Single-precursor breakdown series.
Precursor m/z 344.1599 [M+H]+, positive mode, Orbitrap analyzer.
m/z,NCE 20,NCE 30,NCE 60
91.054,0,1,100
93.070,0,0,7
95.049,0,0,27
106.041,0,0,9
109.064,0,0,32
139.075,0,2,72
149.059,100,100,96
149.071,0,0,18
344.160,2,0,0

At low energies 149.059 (C9H9O2+) dominates the spectrum; 91.054 (C7H7+) does so at high energies.
MS2 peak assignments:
149.071 C8H9N2O+; 149.059 C9H9O2+; 109.064 C7H9O+; 91.054 C7H7+
Best-fit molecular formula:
C18H21N3O4
Inferred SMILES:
COc1cc(C(=O)N2CCN(C(=O)c3ncoc3C)CC2)ccc1C
